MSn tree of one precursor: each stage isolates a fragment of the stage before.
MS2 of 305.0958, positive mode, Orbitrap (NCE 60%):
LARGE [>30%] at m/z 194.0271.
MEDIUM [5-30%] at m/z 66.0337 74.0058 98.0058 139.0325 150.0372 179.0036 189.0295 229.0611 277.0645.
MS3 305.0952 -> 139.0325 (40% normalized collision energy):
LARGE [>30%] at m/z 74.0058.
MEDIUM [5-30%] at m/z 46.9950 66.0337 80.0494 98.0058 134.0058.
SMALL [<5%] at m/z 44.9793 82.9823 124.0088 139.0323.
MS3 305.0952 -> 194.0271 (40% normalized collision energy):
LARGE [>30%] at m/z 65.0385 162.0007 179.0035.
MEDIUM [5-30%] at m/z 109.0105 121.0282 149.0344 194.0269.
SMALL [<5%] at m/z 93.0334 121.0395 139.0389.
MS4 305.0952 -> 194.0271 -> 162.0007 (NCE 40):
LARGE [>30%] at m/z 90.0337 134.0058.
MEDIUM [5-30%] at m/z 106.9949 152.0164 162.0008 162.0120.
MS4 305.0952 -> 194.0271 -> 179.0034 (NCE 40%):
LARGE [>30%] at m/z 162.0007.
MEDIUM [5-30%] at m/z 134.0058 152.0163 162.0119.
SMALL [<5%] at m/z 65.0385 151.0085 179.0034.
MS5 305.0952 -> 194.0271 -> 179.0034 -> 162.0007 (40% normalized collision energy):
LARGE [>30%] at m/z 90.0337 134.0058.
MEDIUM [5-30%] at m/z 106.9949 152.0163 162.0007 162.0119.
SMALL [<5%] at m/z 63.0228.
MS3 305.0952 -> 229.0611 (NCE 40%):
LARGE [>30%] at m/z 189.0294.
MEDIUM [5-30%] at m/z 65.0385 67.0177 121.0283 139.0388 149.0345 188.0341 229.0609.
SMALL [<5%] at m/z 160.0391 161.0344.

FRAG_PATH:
C15H17N2O3S+ -(C9H10O3)-> C6H7N2S+
C15H17N2O3S+ -(C3H8S)-> C12H9N2O3+
1. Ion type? [M+H]+
2. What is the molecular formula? C15H16N2O3S
3. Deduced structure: CCOC(=O)c1ccc(Oc2cc(C)nc(SC)n2)cc1
